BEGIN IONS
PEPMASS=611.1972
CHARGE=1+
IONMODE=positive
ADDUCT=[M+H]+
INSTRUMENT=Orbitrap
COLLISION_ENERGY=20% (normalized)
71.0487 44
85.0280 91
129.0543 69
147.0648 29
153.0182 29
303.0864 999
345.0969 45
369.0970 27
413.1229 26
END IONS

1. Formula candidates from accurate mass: C28H34O15 (+0.3 ppm), C19H37Cl2F5N6O4S (+0.8 ppm), C18H39F4N4O8PS2 (+2.7 ppm); 448 CHNOPSFCl formulas within 5 ppm
2. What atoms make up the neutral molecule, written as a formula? C28H34O15
3. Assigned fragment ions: 303.0864 C16H15O6+, 129.0543 C6H9O3+, 85.0280 C4H5O2+
4. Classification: Flavonoids / Flavonoid glycosides
5. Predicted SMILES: COc1ccc(C2CC(=O)c3c(O)cc(OC4OC(COC5OC(C)C(O)C(O)C5O)C(O)C(O)C4O)cc3O2)cc1O
6. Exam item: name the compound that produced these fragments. hesperidin
7. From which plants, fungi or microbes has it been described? Citrus reticulata, Citrus deliciosa and 56 more
